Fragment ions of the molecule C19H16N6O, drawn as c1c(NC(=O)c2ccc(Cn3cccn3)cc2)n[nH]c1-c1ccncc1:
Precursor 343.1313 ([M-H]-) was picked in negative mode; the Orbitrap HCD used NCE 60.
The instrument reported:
Big peaks (over 30%): 185.046 [C9H5N4O-] | Mid-size peaks (5 to 30%): 67.030 [C3H3N2-]	102.034 [C7H4N-]	158.059 [C8H6N4-] | Small peaks (up to 5%): 129.045 [C8H5N2-]
